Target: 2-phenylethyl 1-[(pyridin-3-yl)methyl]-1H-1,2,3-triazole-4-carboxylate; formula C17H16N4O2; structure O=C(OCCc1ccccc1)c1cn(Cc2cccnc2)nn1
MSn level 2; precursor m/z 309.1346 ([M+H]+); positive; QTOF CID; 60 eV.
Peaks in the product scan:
    65.0386:80
    77.0386:938 C6H5+
    79.0541:660 C6H7+
    92.0499:325 C6H6N+
    93.0573:67 C6H7N+
    103.0546:599 C8H7+
    105.0701:999 C8H9+
CCS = 168.7
